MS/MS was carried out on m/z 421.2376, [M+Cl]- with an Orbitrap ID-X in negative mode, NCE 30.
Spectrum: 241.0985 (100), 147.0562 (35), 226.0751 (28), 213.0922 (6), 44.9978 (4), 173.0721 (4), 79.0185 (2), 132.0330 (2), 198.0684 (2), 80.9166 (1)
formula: C22H34N4O2
precursor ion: C22H34ClN4O2-
fragments: 241.0985 C14H13N2O2-, 173.0721 C10H9N2O-
